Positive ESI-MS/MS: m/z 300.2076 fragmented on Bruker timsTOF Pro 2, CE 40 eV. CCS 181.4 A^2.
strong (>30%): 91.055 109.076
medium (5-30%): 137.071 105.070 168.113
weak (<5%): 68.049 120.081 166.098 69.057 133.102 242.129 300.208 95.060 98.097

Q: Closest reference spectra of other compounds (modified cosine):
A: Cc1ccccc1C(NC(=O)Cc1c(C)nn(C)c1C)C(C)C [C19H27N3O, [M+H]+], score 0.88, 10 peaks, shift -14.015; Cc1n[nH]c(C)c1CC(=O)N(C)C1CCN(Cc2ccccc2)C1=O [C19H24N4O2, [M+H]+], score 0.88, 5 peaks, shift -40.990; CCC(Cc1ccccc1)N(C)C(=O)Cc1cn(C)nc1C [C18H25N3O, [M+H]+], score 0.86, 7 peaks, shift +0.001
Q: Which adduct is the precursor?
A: [M+H]+
Q: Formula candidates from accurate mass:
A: C18H25N3O (+1.9 ppm), C15H26FN3O2 (-1.9 ppm), C12H27F2N3O3 (-5.8 ppm), C11H22FN9 (+7.0 ppm); 11 CHNOPSFCl formulas within 10 ppm
Q: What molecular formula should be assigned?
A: C18H25N3O
Q: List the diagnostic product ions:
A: 91.055 = benzyl/tropylium
Q: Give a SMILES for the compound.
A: C(C(=O)N(C)C(c1ccccc1)C(C)C)c1cn(C)nc1C
Q: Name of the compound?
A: 2-(1,3-dimethyl-1H-pyrazol-4-yl)-N-methyl-N-(2-methyl-1-phenylpropyl)acetamide
